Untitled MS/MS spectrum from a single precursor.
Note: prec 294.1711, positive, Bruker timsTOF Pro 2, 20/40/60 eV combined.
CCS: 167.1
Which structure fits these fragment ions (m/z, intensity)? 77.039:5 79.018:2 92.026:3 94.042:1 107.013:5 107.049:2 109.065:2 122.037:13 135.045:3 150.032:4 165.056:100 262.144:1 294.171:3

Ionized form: [M+H]+
Predicted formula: C16H23NO4
Suggested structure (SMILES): COc1ccc(C(=O)NC2CCCCC2OC)c(OC)c1
